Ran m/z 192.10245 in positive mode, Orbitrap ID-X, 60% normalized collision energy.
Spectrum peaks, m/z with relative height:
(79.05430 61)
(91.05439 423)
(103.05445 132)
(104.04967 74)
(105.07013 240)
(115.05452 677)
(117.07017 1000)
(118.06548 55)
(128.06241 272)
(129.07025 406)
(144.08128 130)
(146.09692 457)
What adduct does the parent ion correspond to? [M+H]+
Monoisotopic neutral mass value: 191.0946
Which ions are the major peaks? 146.09692 C10H12N+, 129.07025 C10H9+, 117.07017 C9H9+, 115.05452 C9H7+, 91.05439 C7H7+
Identify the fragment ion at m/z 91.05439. C7H7+
Characteristic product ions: 91.05439 = benzyl/tropylium
Q: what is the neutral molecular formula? C11H13NO2
Functional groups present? carboxylic acid; secondary amine; benzene ring; pyrrolidine
Candidate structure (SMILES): C1CNC(C(=O)O)C1c1ccccc1
Common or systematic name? 3-phenylpyrrolidine-2-carboxylic Acid
